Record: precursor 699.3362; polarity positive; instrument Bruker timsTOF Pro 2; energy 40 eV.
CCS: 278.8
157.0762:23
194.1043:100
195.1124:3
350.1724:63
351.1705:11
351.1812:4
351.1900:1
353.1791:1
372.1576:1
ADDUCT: [2M+H]+
NEUTRAL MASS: 349.1651
FORMULA: C18H19N7O
FRAGMENTS: 350.1724 C18H20N7O+, 194.1043 C8H12N5O+, 157.0762 C10H9N2+
SMILES: CC(C)n1cc(C#N)c(NC(=O)NCc2ncc(-c3ccccc3)[nH]2)n1
